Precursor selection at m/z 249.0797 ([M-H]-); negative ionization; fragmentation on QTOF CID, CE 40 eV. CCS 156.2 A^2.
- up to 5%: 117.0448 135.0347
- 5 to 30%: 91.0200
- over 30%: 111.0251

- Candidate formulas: C12H15N2O2P (-0.6 ppm), C11H11FN4O2 (+1.5 ppm), C10H18O5S (-2.1 ppm); 18 CHNOPSFCl formulas within 10 ppm
- Formula: C11H11FN4O2
- Propose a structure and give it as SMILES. n1cn(C)c(NC(=O)COc2ccccc2F)n1
